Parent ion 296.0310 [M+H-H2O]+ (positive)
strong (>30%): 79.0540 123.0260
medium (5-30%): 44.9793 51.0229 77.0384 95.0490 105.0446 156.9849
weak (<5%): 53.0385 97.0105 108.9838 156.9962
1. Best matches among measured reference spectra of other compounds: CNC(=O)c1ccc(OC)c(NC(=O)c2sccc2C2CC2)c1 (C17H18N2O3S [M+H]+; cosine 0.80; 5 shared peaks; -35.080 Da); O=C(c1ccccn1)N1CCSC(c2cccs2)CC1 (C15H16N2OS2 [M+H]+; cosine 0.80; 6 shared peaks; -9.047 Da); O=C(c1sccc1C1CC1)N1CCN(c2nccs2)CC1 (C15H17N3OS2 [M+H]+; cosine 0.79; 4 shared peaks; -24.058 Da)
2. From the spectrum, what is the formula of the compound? C14H13ClFNO2S
3. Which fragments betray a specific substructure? 77.0384 = phenyl
4. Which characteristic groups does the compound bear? amide; alcohol; benzene ring; thiophene; aryl fluoride; aryl chloride
5. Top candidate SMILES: N(CCC(O)c1cccs1)C(=O)c1c(F)cccc1Cl
6. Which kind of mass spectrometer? Orbitrap ID-X, MSn scans merged into one pseudo-MS2
7. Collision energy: merged NCE 15/20/40/60
